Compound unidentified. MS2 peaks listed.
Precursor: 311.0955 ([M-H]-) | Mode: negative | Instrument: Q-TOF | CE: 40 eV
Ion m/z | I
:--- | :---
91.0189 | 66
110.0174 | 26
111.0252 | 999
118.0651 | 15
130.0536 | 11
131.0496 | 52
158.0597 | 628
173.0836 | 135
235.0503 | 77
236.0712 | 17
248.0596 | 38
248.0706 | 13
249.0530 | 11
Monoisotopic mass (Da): 312.1023. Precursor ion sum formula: C16H12FN4O2-. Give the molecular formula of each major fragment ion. 173.0836 C9H9N4-; 111.0252 C6H4FO-; 91.0189 C6H3O-. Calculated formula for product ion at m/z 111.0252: C6H4FO-. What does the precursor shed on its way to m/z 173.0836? C7H3FO2. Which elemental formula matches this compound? C16H13FN4O2. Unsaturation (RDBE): 12. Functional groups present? amide; phenol; benzene ring; aryl fluoride. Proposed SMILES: Cn1cnc(-c2ccc(NC(=O)c3ccc(O)cc3F)cc2)n1.
